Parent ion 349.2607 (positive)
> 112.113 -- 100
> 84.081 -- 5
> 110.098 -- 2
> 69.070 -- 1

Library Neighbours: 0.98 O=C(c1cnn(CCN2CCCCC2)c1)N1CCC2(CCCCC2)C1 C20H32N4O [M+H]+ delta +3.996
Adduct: [M+H]+
Formula: C19H32N4O2
Diagnostic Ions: 84.081 = tetrahydropyridinium (piperidine type)
Smiles: O=C(NCC1(O)CCCCCC1)c1cnn(CCN2CCCCC2)c1
Instrument: Bruker timsTOF Pro 2
Collision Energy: 60 eV
Ccs: 201.3
